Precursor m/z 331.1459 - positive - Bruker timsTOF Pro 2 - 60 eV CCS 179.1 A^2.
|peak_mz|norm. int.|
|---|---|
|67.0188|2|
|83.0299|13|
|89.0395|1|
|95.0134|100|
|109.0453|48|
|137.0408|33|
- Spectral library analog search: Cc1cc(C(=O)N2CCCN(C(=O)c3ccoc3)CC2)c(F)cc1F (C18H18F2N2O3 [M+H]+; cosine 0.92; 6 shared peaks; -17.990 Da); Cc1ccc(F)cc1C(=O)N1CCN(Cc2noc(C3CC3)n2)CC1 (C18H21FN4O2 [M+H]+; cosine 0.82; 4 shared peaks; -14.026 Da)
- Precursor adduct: [M+H]+
- What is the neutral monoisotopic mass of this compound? 330.1380
- Elemental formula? C18H19FN2O3
- Report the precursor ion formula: C18H20FN2O3+
- Identify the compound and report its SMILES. Cc1ccc(F)c(C(=O)NC2CCN(C(=O)c3ccoc3)CC2)c1
